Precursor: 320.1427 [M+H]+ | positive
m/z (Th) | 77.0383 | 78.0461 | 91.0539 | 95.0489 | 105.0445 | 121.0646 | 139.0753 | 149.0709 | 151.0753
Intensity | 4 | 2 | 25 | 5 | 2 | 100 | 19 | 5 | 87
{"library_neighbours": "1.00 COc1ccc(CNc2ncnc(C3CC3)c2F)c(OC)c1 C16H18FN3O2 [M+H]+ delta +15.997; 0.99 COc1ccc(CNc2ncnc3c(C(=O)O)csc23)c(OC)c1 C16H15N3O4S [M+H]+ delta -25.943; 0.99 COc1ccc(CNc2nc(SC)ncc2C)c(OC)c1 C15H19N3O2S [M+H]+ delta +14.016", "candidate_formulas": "C16H21N3O2S (-0.1 ppm), C24H17N (-2.1 ppm), C9H21N9S2 (-2.2 ppm), C11H24F3N3S2 (-3.0 ppm), C13H19F2N3O4 (+3.3 ppm); 22 CHNOPSFCl formulas within 5 ppm", "formula": "C16H21N3O2S", "smiles": "COc1ccc(CNCCCSc2ncccn2)c(OC)c1", "instrument": "Orbitrap ID-X", "collision_energy": "60% (normalized)"}
